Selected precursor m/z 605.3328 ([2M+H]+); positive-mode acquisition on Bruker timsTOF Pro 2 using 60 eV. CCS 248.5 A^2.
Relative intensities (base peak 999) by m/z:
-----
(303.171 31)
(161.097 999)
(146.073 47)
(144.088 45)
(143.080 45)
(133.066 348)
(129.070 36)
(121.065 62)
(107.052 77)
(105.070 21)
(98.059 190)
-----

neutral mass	302.1630
formula	C17H22N2O3
fragments	161.097 C11H13O+, 143.080 C6H11N2O2+, 133.066 C9H9O+, 121.065 C8H9O+, 98.059 C5H8NO+
smiles	COc1cccc(C2(NC(=O)C3CCC(=O)N3C)CCC2)c1
